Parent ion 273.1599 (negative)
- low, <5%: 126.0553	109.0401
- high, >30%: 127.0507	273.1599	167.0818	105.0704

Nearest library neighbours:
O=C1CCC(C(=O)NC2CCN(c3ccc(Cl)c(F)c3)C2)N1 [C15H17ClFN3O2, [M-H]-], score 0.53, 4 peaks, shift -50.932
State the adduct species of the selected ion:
[M-H]-
Determine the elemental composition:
C16H22N2O2
What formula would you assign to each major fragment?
167.0818 C8H11N2O2-; 127.0507 C5H7N2O2-; 105.0704 C8H9-
What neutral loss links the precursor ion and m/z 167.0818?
C8H10
Structural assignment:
Cc1ccccc1CC(C)(C)NC(=O)C1CCC(=O)N1
MS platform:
Orbitrap ID-X
Energy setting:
NCE 20%
